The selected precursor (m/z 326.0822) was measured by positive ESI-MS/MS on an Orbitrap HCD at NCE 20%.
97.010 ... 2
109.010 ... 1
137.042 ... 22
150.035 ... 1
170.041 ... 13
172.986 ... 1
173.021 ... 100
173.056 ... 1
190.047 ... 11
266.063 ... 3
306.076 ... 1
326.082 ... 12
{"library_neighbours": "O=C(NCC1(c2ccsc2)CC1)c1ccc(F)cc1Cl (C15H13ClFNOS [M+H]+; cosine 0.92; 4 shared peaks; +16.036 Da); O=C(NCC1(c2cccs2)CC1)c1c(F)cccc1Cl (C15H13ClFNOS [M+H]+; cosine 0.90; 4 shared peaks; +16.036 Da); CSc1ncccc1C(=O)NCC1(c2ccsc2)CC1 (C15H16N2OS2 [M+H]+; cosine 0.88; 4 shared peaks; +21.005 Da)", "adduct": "[M+H]+", "formula": "C16H14F3NOS", "fragments": "190.047 C8H7F3NO+; 173.021 C8H4F3O+; 170.041 C8H6F2NO+; 137.042 C8H9S+", "smiles": "O=C(NCC1(c2cccs2)CC1)c1ccccc1C(F)(F)F"}
